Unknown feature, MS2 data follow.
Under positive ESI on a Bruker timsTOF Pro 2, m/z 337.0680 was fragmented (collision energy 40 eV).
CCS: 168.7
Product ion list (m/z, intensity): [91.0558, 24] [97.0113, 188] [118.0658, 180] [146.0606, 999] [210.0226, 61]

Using [M+H]+, the arithmetic 337.0680 - 1.0073 gives 336.0607 Da for M.
113 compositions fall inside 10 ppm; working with C15H16N2O3S2 (+1.5 ppm; RDBE 9).
Product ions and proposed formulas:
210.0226 C9H8NO3S+, loss of C6H9NS
146.0606 C9H8NO+, loss of C6H9NO2S2
118.0658 C8H8N+, loss of C7H9NO3S2
97.0113 C5H5S+, loss of C10H12N2O3S
Suggested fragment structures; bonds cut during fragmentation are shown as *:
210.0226 *S(=O)(=O)c1ccc2c(c1)C(=O)NCC2
146.0606 *c1ccc2c(c1)C(=O)NCC2
97.0113 *Cc1ccsc1
The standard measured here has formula C15H16N2O3S2 and structure CN(Cc1ccsc1)S(=O)(=O)c1ccc2c(c1)C(=O)NCC2.
